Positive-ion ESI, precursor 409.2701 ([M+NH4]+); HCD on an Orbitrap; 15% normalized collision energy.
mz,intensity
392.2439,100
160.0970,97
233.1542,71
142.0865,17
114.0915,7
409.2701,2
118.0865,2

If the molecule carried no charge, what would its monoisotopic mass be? 391.2359
For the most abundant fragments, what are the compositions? 392.2439 C22H34NO5+; 233.1542 C15H21O2+; 160.0970 C7H14NO3+
What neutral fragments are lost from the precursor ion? H3N (ammonia from the adduct) to 392.2439
Top-ranked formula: C22H33NO5
double_bond_equivalents: 7
Present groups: ester, lactone, amide
What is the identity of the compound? Berkedrimane A
Structure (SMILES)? C(C)(C)C(NC(C)=O)C(=O)OC1CCC(C)(C)C2CC=C3C(=O)OCC3C12C
Isolated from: Penicillium solitum
